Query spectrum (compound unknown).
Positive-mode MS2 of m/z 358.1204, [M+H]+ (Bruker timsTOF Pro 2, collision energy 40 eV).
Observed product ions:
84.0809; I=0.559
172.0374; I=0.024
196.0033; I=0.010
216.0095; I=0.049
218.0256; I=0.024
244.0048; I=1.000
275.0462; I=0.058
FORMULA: C16H18F3N3OS
SMILES: c1(C(=O)N(C)C2CCNCC2)sc2nc(C(F)(F)F)ccc2c1C
